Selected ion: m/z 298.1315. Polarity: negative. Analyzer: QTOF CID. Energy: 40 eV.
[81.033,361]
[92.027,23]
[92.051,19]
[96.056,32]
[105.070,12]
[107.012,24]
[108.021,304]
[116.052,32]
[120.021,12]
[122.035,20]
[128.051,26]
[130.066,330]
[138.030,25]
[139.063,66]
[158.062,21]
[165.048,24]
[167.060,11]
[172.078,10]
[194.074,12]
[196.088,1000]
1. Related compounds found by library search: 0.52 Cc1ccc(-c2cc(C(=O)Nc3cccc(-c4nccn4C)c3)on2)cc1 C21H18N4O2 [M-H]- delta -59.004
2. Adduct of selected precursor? [M-H]-
3. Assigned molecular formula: C15H17N5O2
4. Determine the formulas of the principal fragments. 139.063 C5H7N4O-; 130.066 C9H8N-; 116.052 C8H6N-; 108.021 C4H2N3O-; 96.056 C4H6N3-
5. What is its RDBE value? 10
6. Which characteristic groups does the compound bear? amide, urea, benzene ring, pyrazole
7. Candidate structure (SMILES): NC(=O)Cn1cc(NC(=O)N2CCc3ccccc3C2)cn1
